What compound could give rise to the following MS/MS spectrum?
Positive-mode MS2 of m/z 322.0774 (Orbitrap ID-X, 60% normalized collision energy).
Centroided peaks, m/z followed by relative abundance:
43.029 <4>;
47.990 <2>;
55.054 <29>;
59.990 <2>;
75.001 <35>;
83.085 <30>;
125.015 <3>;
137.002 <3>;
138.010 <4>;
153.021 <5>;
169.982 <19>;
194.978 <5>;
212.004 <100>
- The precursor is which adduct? [M+H]+
- Empirical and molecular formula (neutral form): C15H16ClN3OS
- Proposed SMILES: O=C(Nc1nnc(-c2ccccc2Cl)s1)C1CCCCC1
